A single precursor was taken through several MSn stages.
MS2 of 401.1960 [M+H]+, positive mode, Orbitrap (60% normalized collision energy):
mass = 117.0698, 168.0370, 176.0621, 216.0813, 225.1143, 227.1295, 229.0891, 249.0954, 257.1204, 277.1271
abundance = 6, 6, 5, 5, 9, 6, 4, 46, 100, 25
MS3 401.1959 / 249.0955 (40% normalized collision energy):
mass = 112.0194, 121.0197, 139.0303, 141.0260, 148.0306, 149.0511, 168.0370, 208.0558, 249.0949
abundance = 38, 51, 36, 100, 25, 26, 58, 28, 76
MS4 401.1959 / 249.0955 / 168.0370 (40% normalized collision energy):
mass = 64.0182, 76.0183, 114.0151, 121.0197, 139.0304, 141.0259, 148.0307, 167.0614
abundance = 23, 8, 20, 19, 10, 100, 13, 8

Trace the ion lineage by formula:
C22H24F3N4+, minus C10H13F gives C12H11F2N4+, minus C5H7N gives C7H4F2N3+
{"formula": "C22H23F3N4", "smiles": "FC(F)(F)c1c(N2CCC(c3ccccc3)CC2)ccn2c(CC3CC3)nnc12"}
